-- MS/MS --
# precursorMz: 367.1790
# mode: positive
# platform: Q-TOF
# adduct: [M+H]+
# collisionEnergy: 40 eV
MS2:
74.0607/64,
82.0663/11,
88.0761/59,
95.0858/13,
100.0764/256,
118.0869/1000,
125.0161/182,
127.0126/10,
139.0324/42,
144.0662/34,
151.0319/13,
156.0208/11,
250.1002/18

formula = C19H27ClN2O3
smiles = O=C(NCC1(c2cccc(Cl)c2)CCCCC1)N1CCOC(CO)C1
